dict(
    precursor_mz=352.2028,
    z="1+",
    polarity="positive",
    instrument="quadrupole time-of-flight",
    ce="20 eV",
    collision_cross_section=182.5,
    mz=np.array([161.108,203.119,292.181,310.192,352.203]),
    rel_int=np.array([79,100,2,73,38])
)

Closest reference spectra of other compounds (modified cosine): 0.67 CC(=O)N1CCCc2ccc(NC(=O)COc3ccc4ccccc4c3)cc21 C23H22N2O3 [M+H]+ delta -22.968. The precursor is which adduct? [M+H]+. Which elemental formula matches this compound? C21H25N3O2. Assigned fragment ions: 310.192 C19H24N3O+, 203.119 C12H15N2O+, 161.108 C10H13N2+. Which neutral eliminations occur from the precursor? C2H2O (ketene) to 310.192. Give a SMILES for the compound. CC(=O)N1CCCN(CC(=O)Nc2ccc(C)c(C)c2)c2ccccc21.
